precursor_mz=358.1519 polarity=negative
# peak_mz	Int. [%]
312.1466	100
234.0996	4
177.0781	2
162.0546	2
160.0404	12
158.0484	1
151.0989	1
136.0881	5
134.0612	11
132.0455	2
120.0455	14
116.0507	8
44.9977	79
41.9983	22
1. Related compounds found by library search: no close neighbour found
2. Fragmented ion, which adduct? [M+HCOO]-
3. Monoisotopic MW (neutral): 313.1539
4. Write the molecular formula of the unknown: C16H19N5O2
5. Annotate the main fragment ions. 312.1466 C16H18N5O2-, 234.0996 C10H12N5O2-, 160.0404 C9H6NO2-, 136.0881 C7H10N3-, 134.0612 C8H8NO-, 120.0455 C7H6NO-, 116.0507 C8H6N-, 41.9983 CNO-
6. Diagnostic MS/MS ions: 41.9983 = cyanate
7. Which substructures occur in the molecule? amide; benzene ring; pyrimidine
8. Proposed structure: CN(C)c1ccnc(CNC(=O)CNC(=O)c2ccccc2)n1
9. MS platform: Orbitrap ID-X, MSn scans merged into one pseudo-MS2
10. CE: merged NCE 15/20/40/60
